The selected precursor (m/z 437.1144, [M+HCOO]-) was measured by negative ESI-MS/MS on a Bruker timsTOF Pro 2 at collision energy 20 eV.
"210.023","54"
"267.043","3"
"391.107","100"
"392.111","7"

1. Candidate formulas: C17H20N4O5S (+1.9 ppm), C12H26FN2O7PS (-5.2 ppm), C11H25N2O11P (-8.7 ppm); 163 CHNOPSFCl formulas within 10 ppm
2. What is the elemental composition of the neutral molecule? C17H20N4O5S
3. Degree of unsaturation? 10
4. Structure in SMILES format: CCc1noc(C2CC(O)CN2S(=O)(=O)c2ccc3c(c2)C(=O)NCC3)n1
